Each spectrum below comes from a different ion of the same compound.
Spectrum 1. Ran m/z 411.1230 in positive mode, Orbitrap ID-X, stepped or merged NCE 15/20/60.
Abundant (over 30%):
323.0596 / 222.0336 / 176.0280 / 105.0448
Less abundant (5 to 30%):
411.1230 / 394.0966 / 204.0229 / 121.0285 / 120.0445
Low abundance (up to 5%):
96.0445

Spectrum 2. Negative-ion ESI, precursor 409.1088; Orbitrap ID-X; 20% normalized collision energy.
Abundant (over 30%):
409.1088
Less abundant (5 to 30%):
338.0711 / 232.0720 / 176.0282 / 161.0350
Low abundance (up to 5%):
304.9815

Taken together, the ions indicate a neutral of 410.1157 from 411.1230 as [M+H]+; 410.1161 from 409.1088 as [M-H]-.
State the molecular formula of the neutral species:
C19H18N6O3S
Annotate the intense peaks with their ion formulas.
from the [M+H]+ precursor, 394.0966 C19H16N5O3S+, 323.0596 C16H11N4O2S+, 176.0280 C8H6N3S+, 120.0445 C7H6NO+, 105.0448 C6H5N2+
Tentative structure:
NC(=O)CCNC(=O)c1ccc(NC(=O)c2csc(Nc3ccccn3)n2)cc1
